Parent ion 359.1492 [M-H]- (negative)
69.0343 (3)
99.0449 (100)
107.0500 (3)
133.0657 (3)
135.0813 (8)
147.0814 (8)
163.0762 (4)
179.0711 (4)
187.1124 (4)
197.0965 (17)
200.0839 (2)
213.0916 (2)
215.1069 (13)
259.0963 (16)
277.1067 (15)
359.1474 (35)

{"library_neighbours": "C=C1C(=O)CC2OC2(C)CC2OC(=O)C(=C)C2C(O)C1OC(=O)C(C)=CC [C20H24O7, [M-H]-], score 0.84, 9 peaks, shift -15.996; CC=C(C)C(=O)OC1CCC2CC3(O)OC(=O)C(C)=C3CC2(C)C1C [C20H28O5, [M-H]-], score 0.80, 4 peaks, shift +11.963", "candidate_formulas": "C19H19F3N4 (+0.8 ppm), C12H27F2N4O2PS (+1.2 ppm), C20H24O6 (-2.3 ppm); 39 CHNOPSFCl formulas within 5 ppm", "formula": "C20H24O6", "smiles": "C=C1C(=O)OC2CC(C)=CC(=O)C=C(C)C(OC(=O)C(C)=CC)C(O)C12", "instrument": "Orbitrap ID-X", "collision_energy": "NCE 20/30/60 merged"}
